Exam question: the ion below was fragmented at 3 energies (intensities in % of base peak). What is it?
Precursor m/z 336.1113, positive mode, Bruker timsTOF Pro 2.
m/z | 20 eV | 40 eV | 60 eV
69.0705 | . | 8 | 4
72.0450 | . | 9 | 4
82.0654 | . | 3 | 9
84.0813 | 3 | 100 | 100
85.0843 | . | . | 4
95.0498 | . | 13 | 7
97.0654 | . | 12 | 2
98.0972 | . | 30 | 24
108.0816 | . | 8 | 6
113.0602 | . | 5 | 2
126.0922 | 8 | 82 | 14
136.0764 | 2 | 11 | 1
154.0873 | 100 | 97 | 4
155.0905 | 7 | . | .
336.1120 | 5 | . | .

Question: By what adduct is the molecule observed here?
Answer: [M+H]+
Question: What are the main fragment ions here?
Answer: 126.0922 C7H12NO+; 98.0972 C6H12N+; 97.0654 C6H9O+; 95.0498 C6H7O+; 84.0813 C5H10N+
Question: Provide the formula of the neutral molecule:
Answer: C16H18ClN3O3
Question: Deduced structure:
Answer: COc1cc(Cl)ccc1-c1noc(C2CCCCN(C)C2=O)n1
